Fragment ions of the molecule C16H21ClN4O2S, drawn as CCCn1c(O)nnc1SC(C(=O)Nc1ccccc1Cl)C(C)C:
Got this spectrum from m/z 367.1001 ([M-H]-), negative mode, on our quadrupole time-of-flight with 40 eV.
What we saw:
71.980 5
72.987 14
115.034 17
157.032 16
158.040 100 C5H8N3OS-
Collision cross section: 184.0
